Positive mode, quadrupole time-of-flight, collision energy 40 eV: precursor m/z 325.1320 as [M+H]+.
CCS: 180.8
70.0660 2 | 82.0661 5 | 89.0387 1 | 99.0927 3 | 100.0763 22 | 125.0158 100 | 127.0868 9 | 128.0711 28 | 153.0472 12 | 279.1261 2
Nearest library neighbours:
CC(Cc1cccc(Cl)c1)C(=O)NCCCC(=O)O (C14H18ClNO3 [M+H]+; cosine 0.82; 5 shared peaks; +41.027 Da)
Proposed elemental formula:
C16H21ClN2O3
What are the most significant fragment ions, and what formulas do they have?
153.0472 C9H10Cl+, 128.0711 C6H10NO2+, 127.0868 C6H11N2O+, 125.0158 C7H6Cl+, 100.0763 C5H10NO+
Telltale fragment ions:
125.0158 = chlorobenzyl
Deduced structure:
CCC(NC(=O)CN1CCCC1C(=O)O)c1ccc(Cl)cc1
